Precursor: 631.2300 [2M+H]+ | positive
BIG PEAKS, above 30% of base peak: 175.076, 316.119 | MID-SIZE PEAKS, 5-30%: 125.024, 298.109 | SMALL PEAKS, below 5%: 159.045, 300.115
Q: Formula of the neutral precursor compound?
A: C17H17NO5
Q: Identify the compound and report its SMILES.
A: CC1(C)Cc2ccc(C(=O)NCc3ccc(C(=O)O)o3)cc2O1
Q: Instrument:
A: Bruker timsTOF Pro 2
Q: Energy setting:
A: 20/40/60 eV combined
Q: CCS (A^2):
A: 244.3
